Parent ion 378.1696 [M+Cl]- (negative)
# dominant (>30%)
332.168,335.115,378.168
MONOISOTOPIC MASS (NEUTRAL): 343.2008
Which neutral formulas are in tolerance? C18H25N5O2 (-1.8 ppm), C17H29NO6 (+2.1 ppm), C9H27FN9O2P (-2.1 ppm), C13H28F3N5S (-4.5 ppm); 15 CHNOPSFCl formulas within 5 ppm
Formula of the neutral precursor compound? C18H25N5O2
Output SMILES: Cc1nc(-c2cccc(NC(=O)NCCC3CCN(C)CC3)c2)no1
MS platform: Orbitrap ID-X
Collision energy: 15% (normalized)
